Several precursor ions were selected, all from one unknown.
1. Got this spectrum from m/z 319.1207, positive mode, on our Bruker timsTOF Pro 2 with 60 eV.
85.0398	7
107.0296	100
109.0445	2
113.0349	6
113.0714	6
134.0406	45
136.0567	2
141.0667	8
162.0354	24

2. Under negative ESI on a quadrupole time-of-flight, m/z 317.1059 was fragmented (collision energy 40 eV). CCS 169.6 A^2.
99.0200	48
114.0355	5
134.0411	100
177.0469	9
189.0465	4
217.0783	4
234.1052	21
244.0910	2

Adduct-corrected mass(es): 318.1134 from 319.1207 as [M+H]+; 318.1132 from 317.1059 as [M-H]-.
1. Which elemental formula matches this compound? C15H15FN4O3
2. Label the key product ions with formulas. from the [M+H]+ precursor, 162.0354 C9H5FNO+; 134.0406 C8H5FN+; 113.0714 C5H9N2O+; 113.0349 C4H5N2O2+; 85.0398 C3H5N2O+
3. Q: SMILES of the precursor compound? O=C(NCCCN1C(=O)CNC1=O)c1cc2c(F)cccc2[nH]1
